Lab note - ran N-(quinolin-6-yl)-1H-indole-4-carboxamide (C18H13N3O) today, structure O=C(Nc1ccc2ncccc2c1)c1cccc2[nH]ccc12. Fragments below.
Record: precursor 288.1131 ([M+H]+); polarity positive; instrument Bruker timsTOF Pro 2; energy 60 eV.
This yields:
#Peak m/z | Height
116.050 | 1000
145.077 | 248
89.039 | 230
128.050 | 127
144.045 | 101
118.065 | 67
171.056 | 48
146.061 | 41
91.054 | 41
144.067 | 20
Collision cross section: 173.3
